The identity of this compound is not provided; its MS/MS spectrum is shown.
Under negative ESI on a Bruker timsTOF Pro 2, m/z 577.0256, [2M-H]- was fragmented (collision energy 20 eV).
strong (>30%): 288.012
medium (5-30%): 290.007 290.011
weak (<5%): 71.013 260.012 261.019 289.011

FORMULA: C11H12ClNO4S
SMILES: Cc1cc(S(=O)(=O)N2CCC2C(=O)O)ccc1Cl
NAME: 1-(4-chloro-3-methylbenzenesulfonyl)azetidine-2-carboxylic acid
